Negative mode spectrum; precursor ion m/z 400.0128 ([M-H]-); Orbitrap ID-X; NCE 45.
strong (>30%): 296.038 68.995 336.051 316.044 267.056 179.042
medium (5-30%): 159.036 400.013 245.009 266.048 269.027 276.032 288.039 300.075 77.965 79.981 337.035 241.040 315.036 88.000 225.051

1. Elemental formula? C16H11ClF3N3O2S
2. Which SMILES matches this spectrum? NS(=O)(=O)c1ccc(-n2nc(C(F)(F)F)cc2-c2ccc(Cl)cc2)cc1
